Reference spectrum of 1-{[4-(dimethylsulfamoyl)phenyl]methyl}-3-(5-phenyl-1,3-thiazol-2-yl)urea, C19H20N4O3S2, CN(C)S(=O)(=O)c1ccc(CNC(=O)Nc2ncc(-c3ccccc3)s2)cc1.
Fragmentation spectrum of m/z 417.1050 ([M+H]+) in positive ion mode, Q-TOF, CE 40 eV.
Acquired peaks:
{91.055, 3}(C7H7+) {134.097, 7} {135.027, 8} {150.038, 3}(C8H8NS+)
{177.049, 100}(C9H9N2S+) {203.028, 10}(C10H7N2OS+)
